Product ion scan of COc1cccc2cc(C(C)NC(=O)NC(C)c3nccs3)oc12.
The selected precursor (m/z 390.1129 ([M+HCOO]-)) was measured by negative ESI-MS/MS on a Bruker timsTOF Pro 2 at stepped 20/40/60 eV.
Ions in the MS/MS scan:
strong (>30%): 175.0635 190.0874 [C11H12NO2-] 344.1080 [C17H18N3O3S-]
medium (5-30%): 160.0407 174.0558 [C10H8NO2-] 208.0546 232.0851
weak (<5%): 96.0321 296.1016 301.1017
